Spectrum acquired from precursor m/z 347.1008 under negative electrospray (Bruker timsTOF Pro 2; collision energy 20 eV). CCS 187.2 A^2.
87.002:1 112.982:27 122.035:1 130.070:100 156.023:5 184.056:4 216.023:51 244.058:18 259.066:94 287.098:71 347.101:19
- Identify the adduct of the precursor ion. [M-H]-
- Mass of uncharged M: 348.1079
- Formulas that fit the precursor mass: C16H20N4OS2 (+0.6 ppm), C14H22FN2O3PS (+2.3 ppm), C11H20F3N2O5P (+5.4 ppm), C10H16F4N4O5 (+6.9 ppm); 96 CHNOPSFCl formulas within 10 ppm
- What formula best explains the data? C16H20N4OS2
- Best-matching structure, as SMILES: CC1SCCN(C(=O)NCc2nnc(-c3ccccc3)s2)C1C
